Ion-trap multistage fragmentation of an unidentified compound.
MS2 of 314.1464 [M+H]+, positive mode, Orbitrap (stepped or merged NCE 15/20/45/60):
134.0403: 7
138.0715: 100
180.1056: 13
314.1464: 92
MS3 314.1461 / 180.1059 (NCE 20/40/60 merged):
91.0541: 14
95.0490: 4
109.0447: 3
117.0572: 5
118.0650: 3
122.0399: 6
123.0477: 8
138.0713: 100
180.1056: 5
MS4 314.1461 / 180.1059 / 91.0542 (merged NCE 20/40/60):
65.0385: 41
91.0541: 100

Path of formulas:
C18H18F2N3+, minus C8H5FN gives C10H13FN2+, minus C3H6FN2 gives C7H7+
Q: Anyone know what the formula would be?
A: C18H17F2N3
Q: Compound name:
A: 3-fluoro-4-{[4-(2-fluorophenyl)piperazin-1-yl]methyl}benzonitrile
Q: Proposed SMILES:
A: N#Cc1ccc(CN2CCN(c3ccccc3F)CC2)c(F)c1
